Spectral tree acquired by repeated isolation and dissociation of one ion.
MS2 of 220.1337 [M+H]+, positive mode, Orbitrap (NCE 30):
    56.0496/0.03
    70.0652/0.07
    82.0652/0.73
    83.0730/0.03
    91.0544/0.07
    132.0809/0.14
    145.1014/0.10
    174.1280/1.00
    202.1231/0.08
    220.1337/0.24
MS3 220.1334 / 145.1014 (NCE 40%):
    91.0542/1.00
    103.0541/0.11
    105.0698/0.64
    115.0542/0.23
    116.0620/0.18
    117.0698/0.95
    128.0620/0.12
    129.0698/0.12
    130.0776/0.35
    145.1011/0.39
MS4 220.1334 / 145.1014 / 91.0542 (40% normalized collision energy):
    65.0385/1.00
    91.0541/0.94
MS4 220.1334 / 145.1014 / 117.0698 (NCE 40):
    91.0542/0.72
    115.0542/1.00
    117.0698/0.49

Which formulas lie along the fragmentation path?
C13H18NO2+, minus C2H5NO2 gives C11H13+, minus C4H6 gives C7H7+
C13H18NO2+, minus C2H5NO2 gives C11H13+, minus C2H4 gives C9H9+
FORMULA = C13H17NO2
SMILES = O=C(O)C(c1ccccc1)C1CCNCC1
NAME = a-Phenyl-4-piperidineacetic acid
